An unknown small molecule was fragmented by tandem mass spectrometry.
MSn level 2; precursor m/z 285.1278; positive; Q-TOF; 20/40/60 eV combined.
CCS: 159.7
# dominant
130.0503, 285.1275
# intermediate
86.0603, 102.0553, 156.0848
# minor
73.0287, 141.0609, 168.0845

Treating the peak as [M+H]+ leaves a neutral of 285.1278 - 1.0073 = 284.1205 Da.
Elemental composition C13H20N2O3S (+3.7 ppm, RDBE 5), picked from 31 formulas within 10 ppm.
Fragments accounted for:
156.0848 C8H14NS+, loss of C5H7NO3
130.0503 C5H8NO3+, loss of C8H13NS
102.0553 C4H8NO2+, loss of C9H13NOS
86.0603 C4H8NO+, loss of C9H13NO2S
73.0287 C3H5O2+, loss of C10H16N2OS
Give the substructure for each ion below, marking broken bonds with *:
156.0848 *C(*)c1nc(C(C)(C)C)cs1
130.0503 *CN(CCO*)CC(=O)O
86.0603 *C1CN(*)CCO1
Everything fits CC(C)(C)c1csc(C2CN(CC(=O)O)CCO2)n1, a C13H20N2O3S molecule.
